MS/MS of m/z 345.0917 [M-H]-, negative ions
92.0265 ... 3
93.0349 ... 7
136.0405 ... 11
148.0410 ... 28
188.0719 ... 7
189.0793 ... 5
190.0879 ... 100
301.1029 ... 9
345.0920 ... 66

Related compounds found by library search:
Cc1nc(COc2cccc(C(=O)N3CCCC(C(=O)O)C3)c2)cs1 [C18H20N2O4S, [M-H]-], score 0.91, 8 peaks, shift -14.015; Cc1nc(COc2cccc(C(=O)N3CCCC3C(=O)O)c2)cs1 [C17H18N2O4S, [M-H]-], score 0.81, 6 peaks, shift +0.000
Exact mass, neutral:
346.0987
Possible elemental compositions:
C17H18N2O4S (+0.7 ppm), C19H19ClO4 (+5.2 ppm), C14H22N2O4S2 (-9.0 ppm); 92 CHNOPSFCl formulas within 10 ppm
Formula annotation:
C17H18N2O4S
Major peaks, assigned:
301.1029 C16H17N2O2S-, 190.0879 C11H12NO2-, 188.0719 C11H10NO2-, 148.0410 C8H6NO2-, 136.0405 C7H6NO2-
Which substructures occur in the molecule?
carboxylic acid; amide; benzene ring; pyrrolidine; thiazole
Annotation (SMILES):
Cc1nc(COc2cccc(C(=O)N3CCC(C(=O)O)C3)c2)cs1
Instrument:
Bruker timsTOF Pro 2
Which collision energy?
stepped 20/40/60 eV
Collision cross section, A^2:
181.0
